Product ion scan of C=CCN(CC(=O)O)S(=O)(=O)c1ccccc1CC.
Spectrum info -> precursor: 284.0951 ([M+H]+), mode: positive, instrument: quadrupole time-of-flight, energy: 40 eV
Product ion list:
tall, > 30 % at m/z 105.070 [C8H9+].
medium, 5–30 % at m/z 103.055 [C8H7+] / 79.055 [C6H7+] / 77.039 [C6H5+].
short, ≤ 5 % at m/z 91.054 [C7H7+].
CCS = 154.8
